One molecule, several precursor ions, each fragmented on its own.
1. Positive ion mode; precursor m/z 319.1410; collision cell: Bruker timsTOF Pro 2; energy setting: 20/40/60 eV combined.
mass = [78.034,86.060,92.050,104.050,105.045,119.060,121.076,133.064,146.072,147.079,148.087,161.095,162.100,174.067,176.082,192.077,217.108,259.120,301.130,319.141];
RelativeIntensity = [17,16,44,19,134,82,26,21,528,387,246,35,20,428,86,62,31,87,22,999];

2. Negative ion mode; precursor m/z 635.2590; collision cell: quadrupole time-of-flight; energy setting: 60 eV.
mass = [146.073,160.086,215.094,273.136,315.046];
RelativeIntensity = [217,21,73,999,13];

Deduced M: 318.1337 from 319.1410 as [M+H]+, 318.1331 from 635.2590 as [2M-H]-.
Q: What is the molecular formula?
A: C15H18N4O4
Q: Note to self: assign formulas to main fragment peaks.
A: from the [M+H]+ precursor, 259.120 C13H15N4O2+, 176.082 C9H10N3O+, 174.067 C9H8N3O+, 148.087 C8H10N3+, 146.072 C8H8N3+
Q: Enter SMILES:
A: Cc1cc(C(=O)N2CCOCC2CC(=O)O)c2cnn(C)c2n1
